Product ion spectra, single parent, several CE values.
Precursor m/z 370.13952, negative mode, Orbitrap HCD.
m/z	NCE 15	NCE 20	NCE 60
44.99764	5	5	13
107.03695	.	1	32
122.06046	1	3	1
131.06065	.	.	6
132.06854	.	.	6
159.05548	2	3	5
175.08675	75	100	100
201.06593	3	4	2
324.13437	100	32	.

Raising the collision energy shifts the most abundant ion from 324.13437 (C18H18N3O3-) to 175.08675 (C10H11N2O-).
What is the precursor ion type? [M+HCOO]-
Give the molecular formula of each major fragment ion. 324.13437 C18H18N3O3-; 175.08675 C10H11N2O-; 107.03695 C6H5NO-
What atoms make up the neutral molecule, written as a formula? C18H19N3O3
Which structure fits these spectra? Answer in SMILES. COc1ccc(NC(=O)Nc2ccc3c(c2)CCN3C(C)=O)cc1
